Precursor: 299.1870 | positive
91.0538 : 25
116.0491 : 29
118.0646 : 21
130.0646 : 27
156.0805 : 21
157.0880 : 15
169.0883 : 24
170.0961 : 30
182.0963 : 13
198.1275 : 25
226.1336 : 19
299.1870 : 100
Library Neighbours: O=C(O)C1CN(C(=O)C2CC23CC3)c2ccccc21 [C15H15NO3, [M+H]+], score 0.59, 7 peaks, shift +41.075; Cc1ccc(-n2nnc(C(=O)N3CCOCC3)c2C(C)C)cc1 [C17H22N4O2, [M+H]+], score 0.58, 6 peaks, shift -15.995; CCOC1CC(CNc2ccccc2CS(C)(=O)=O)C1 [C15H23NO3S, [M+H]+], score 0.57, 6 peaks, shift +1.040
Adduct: [M+H]+
Formula: C17H22N4O
Diagnostic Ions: 91.0538 = benzyl/tropylium
Smiles: CCC(=O)NCc1cccc(-n2cc(C3CCCC3)nn2)c1
Instrument: Orbitrap ID-X
Collision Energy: NCE 45%
